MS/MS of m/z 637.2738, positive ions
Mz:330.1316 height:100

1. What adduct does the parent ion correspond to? [2M+Na]+
2. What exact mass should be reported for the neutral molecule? 307.1420
3. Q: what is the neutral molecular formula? C16H21NO5
4. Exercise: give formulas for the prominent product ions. 330.1316 C16H21NNaO5+
5. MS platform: Bruker timsTOF Pro 2
6. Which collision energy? 20 eV
7. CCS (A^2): 234.4
